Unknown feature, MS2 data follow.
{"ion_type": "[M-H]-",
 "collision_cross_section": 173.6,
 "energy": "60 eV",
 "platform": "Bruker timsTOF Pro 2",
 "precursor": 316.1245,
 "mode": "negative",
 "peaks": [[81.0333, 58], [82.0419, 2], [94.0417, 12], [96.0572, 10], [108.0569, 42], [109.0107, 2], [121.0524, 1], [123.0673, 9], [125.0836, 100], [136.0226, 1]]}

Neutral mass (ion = [M-H]-): 316.1245 + 1.0073 = 317.1318 Da.
Taking C15H19N5OS from the 41 candidates at 10 ppm (+2.3 ppm error, RDBE 9).
Explaining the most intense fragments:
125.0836 C5H9N4-, loss of C10H9NOS
123.0673 C5H7N4-, loss of C10H11NOS
108.0569 C5H6N3-, loss of C10H12N2OS
96.0572 C4H6N3-, loss of C11H12N2OS
94.0417 C4H4N3-, loss of C11H14N2OS
Substructures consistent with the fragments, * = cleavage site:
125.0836 *NCCCc1nc[nH]n1
123.0673 *NCCCc1nc[nH]n1
108.0569 *CCCc1nc[nH]n1
96.0572 *CCc1nc[nH]n1
Identification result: 1-(3,4-dihydro-2H-1-benzothiopyran-4-yl)-3-[3-(1H-1,2,4-triazol-3-yl)propyl]urea (C15H19N5OS) with SMILES C(=O)(NCCCc1nc[nH]n1)NC1CCSc2ccccc21.
